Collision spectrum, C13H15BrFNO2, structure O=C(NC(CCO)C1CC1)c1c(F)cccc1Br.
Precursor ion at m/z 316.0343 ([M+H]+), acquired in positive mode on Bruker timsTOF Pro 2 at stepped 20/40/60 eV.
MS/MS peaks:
peak_mz: 77.0394, 79.0555, 81.0711, 94.0231, 98.0975, 99.0820, 172.9405, 200.9363, 217.9620, 316.0347
Relative: 4, 16, 13, 4, 3, 4, 19, 100, 83, 11
CCS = 156.8
